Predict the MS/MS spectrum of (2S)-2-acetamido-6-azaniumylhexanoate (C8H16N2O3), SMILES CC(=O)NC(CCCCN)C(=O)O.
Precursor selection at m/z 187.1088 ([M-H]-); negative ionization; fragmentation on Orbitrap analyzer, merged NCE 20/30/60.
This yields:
41.9980 (3) (CNO-)
58.0292 (7) (C2H4NO-)
97.0764 (2) (C5H9N2-)
143.1181 (12) (C7H15N2O-)
145.0974 (100) (C6H13N2O2-)
187.1078 (42) (C8H15N2O3-)
